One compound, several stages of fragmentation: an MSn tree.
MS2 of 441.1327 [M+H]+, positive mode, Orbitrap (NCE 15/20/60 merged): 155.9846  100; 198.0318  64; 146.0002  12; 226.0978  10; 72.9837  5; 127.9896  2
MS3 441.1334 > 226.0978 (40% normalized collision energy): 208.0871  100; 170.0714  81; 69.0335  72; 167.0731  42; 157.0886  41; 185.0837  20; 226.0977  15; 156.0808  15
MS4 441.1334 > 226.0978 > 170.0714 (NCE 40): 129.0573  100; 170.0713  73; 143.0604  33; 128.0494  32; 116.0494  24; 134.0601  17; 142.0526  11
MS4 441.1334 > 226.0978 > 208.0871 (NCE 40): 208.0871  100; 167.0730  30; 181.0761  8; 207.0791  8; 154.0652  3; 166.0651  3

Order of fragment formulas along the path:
C22H22ClN4O4+ -(C9H10ClNO3)-> C13H12N3O+ -(C3H4O)-> C10H8N3+
C22H22ClN4O4+ -(C9H10ClNO3)-> C13H12N3O+ -(H2O)-> C13H10N3+
Q: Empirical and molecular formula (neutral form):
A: C22H21ClN4O4
Q: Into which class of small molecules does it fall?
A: N-alkylindoles
Q: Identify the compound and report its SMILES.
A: C(C)(C)Oc1ncc(-c2nc(-c3cccc4c3ccn4CCCC(=O)O)no2)cc1Cl
